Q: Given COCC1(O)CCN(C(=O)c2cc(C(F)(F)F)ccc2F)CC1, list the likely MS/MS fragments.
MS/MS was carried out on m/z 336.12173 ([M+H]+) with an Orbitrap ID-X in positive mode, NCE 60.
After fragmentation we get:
INTENSE (30-100%)	191.01103 [C8H3F4O+]
MODERATE (5-30%)	163.01611 [C7H3F4+]
